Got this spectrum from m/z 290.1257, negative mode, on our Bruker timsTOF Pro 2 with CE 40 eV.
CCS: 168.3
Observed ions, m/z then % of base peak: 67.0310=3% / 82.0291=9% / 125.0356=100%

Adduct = [M-H]-
Candidate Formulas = C13H17N5O3 (-0.6 ppm), C8H20F3N5OS (-3.7 ppm), C12H21NO7 (+4.0 ppm), C10H18FN5O4 (-4.5 ppm), C13H22FNO3S (+8.7 ppm); 18 CHNOPSFCl formulas within 10 ppm
Formula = C13H17N5O3
Fragments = 125.0356 C5H5N2O2-, 82.0291 C4H4NO-
Smiles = CC(Cn1cccn1)NC(=O)Cn1ccc(=O)n(C)c1=O
Name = 2-(3-methyl-2,4-dioxo-1,2,3,4-tetrahydropyrimidin-1-yl)-N-[1-(1H-pyrazol-1-yl)propan-2-yl]acetamide
